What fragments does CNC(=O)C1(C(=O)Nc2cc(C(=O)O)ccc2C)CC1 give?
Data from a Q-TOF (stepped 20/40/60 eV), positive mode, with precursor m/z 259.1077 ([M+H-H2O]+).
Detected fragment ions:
69.034 ... 4 | 77.039 ... 29 | 78.033 ... 3 | 104.050 ... 43 | 106.066 ... 3 | 126.055 ... 13 | 127.054 ... 5 | 128.063 ... 3 | 132.045 ... 15 | 134.061 ... 3 | 144.081 ... 4 | 160.040 ... 100 | 172.075 ... 4 | 182.061 ... 5 | 184.077 ... 4 | 202.087 ... 18 | 210.055 ... 3 | 228.066 ... 26 | 241.099 ... 3 | 259.108 ... 83
CCS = 158.7
